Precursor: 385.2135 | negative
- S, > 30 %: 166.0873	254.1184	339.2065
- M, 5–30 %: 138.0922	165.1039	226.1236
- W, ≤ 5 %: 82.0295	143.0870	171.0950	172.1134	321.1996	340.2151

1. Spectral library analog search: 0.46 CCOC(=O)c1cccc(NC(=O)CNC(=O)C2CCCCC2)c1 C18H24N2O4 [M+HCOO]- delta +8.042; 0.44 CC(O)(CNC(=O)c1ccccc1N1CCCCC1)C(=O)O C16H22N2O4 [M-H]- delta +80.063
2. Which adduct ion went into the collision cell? [M+HCOO]-
3. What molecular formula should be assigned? C21H28N2O2
4. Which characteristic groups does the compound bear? amide, benzene ring
5. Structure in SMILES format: O=C(CCC(=O)NC1CCCC1)NCC1C2CCc3ccccc3C21
6. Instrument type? Bruker timsTOF Pro 2
7. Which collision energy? 40 eV
8. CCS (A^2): 200.7
